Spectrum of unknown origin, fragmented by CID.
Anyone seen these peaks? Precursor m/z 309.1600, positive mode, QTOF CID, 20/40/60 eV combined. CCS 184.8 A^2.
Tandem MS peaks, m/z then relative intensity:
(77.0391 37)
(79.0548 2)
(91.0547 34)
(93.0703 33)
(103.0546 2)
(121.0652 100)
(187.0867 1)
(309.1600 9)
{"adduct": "[M+H]+", "precursor_ion": "C19H21N2O2+", "fragments": "121.0652 C8H9O+, 93.0703 C7H9+, 91.0547 C7H7+, 77.0391 C6H5+", "formula": "C19H20N2O2", "rdbe": "11", "groups": "alcohol; tertiary amine; nitrile; benzene ring; morpholine", "smiles": "N#Cc1cccc(C2CN(Cc3ccc(CO)cc3)CCO2)c1"}
